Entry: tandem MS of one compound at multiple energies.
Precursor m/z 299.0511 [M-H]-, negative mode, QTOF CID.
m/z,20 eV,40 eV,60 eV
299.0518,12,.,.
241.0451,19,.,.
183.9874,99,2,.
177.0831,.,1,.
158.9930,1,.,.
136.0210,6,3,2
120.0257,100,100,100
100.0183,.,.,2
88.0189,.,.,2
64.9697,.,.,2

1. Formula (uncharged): C12H13FN2O4S
2. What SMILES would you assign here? CCCN(CC(=O)O)S(=O)(=O)c1ccc(F)cc1C#N
